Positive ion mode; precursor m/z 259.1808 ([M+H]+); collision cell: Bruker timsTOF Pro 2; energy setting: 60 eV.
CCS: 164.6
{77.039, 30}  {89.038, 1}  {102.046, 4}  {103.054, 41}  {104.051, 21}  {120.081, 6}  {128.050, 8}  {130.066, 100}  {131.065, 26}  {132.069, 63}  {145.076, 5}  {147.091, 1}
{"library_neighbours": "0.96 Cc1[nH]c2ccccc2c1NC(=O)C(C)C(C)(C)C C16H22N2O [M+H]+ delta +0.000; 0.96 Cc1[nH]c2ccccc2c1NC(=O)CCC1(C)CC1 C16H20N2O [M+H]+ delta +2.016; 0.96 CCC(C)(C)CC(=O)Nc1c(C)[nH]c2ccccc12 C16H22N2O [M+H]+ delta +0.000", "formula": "C16H22N2O", "rdbe": "7", "smiles": "CCC(CC)CC(=O)Nc1c(C)[nH]c2ccccc12"}
